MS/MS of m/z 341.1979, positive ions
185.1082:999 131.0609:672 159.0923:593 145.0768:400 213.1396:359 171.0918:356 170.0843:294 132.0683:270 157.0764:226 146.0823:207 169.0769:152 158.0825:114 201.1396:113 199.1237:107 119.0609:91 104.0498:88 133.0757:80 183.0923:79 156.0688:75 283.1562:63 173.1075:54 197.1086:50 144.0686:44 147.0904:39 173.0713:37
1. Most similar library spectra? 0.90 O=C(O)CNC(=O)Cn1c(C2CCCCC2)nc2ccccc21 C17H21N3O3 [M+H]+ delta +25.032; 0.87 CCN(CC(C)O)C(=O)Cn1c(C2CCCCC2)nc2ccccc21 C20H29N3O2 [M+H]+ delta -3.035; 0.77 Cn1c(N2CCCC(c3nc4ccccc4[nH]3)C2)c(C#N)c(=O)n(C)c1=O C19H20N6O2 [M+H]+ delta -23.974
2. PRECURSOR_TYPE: [M+H]+
3. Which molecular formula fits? C19H24N4O2
4. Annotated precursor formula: C19H25N4O2+
5. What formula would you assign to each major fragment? 185.1082 C12H13N2+, 159.0923 C10H11N2+, 131.0609 C8H7N2+
6. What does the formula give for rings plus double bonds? 10
7. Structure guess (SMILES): COCCc1noc(Cn2c(C3CCCCC3)nc3ccccc32)n1
8. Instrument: Bruker timsTOF Pro 2
9. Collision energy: 60 eV
10. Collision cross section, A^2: 183.5
